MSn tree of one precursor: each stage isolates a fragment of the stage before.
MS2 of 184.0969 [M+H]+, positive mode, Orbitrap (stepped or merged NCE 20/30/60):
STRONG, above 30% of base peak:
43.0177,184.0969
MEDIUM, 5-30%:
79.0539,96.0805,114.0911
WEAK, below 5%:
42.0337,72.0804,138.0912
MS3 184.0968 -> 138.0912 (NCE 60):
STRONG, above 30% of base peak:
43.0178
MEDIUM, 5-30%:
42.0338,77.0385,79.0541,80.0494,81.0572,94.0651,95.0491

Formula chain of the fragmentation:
C9H14NO3+ -(CH2O2)-> C8H12NO+
1. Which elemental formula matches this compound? C9H13NO3
2. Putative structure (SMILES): CCC(C(=O)O)c1c(C)noc1C
